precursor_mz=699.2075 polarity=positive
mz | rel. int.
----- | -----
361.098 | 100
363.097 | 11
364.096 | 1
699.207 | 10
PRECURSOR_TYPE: [2M+Na]+. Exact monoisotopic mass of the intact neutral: 338.1089. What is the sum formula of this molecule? C19H18N2O2S. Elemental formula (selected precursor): C38H36N4NaO4S2+. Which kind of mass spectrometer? Bruker timsTOF Pro 2. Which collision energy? 20 eV. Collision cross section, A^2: 244.0.
